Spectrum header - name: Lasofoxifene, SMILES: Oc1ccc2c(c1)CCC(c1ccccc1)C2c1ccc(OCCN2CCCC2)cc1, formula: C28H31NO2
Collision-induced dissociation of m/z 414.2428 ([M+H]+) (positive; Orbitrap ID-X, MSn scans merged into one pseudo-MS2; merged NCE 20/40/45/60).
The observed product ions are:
big peaks [over 30%] | 56.0494 [C3H6N+]; 98.0962 [C6H12N+]
mid-size peaks [5 to 30%] | 55.0541 [C4H7+]; 65.0384 [C5H5+]; 70.0647 [C4H8N+]; 91.0540 [C7H7+]; 145.0645 [C10H9O+]; 414.2423 [C28H32NO2+]
small peaks [up to 5%] | 44.0494 [C2H6N+]; 71.0725 [C4H9N+]; 107.0489 [C7H7O+]; 223.1114 [C16H15O+]
